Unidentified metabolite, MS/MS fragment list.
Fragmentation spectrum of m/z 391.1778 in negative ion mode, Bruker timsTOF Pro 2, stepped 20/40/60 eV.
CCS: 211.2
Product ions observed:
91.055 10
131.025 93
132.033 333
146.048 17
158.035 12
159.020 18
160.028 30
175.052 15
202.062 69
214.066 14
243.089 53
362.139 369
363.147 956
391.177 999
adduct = [M-H]-
neutral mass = 392.1848
precursor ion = C22H23N4O3-
fragments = 363.147 C20H19N4O3-; 362.139 C20H18N4O3-; 202.062 C10H8N3O2-; 132.033 C7H4N2O-; 131.025 C7H3N2O-
neutral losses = C2H4 (ethylene) to 363.147
formula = C22H24N4O3
rdbe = 13
groups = amide, benzene ring, piperazine, imidazole
smiles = CCOc1nc2cc(C(=O)N3CCN(C(=O)c4ccc(C)cc4)CC3)ccc2[nH]1
